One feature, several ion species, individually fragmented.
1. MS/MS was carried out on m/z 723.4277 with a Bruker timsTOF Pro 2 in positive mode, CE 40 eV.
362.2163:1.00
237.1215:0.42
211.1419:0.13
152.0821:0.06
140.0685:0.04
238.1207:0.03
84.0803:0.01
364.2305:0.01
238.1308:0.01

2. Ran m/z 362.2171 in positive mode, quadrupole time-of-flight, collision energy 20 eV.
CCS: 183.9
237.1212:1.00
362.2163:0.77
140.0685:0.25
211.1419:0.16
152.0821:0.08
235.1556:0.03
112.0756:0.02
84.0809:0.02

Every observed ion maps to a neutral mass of 361.2102 from 723.4277 as [2M+H]+; 361.2098 from 362.2171 as [M+H]+.
1. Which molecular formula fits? C16H26F3N5O
2. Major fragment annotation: from the [2M+H]+ precursor, 362.2163 C16H27F3N5O+, 211.1419 C9H18F3N2+, 152.0821 C7H10N3O+, 140.0685 C5H9F3N+
3. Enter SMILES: CCCn1cc(NC(=O)N2CCC(CN(CC)CC(F)(F)F)C2)cn1
4. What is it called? 3-{[ethyl(2,2,2-trifluoroethyl)amino]methyl}-N-(1-propyl-1H-pyrazol-4-yl)pyrrolidine-1-carboxamide
